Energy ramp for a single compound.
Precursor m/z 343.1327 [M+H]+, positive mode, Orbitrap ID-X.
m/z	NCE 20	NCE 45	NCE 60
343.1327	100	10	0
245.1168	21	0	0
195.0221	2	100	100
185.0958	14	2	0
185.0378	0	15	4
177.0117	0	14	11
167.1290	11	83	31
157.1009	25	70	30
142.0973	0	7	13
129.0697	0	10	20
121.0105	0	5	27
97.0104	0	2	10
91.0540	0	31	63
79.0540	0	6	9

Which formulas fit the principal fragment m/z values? 177.0117 C8H5N2OS+; 167.1290 C8H15N4+. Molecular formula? C16H18N6OS. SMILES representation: CC(C)c1nnc2n1CCN(C(=O)c1cc(-c3cccs3)[nH]n1)C2. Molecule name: 5-[3-(PROPAN-2-YL)-5H,6H,7H,8H-[1,2,4]TRIAZOLO[4,3-A]PYRAZINE-7-CARBONYL]-3-(THIOPHEN-2-YL)-1H-PYRAZOLE.
